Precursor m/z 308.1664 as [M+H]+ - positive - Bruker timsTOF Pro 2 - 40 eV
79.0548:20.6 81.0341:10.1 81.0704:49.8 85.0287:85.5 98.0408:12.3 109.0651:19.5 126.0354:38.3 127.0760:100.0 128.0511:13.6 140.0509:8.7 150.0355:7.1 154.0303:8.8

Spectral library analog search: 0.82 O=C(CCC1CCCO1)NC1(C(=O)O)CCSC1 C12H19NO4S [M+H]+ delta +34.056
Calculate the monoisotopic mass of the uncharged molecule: 307.1584
Formula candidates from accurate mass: C17H22FNO3 (+2.4 ppm), C7H20F3N7O3 (+3.7 ppm), C9H21N7O5 (-4.2 ppm); 21 CHNOPSFCl formulas within 10 ppm
Top-ranked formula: C17H22FNO3
Main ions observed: 128.0511 C6H7FNO+, 127.0760 C7H11O2+, 126.0354 C6H5FNO+, 109.0651 C7H9O+, 98.0408 C5H5FN+, 85.0287 C4H5O2+, 81.0704 C6H9+, 79.0548 C6H7+
Groups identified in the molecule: amide; benzene ring; aryl fluoride
Compound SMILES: O=C(CCC1CCCO1)Nc1ccc(F)cc1OCC1CC1
